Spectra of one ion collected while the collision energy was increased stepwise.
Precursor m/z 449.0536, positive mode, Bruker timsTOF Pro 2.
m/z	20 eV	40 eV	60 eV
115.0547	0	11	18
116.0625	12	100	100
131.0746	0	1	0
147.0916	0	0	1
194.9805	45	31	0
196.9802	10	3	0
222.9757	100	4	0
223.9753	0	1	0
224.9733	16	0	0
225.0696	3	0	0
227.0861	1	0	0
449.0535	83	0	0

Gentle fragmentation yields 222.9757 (C10H8BrO+) as the main ion, while stronger fragmentation makes 116.0625 (C9H8+) the main ion.
{"adduct": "[M+H]+", "fragments": "222.9757 C10H8BrO+, 194.9805 C9H8Br+, 116.0625 C9H8+, 115.0547 C9H7+", "formula": "C20H21BrN2O3S", "smiles": "CS(=O)(=O)N1CCN(C(=O)C2(c3ccccc3Br)CC2)Cc2ccccc21"}
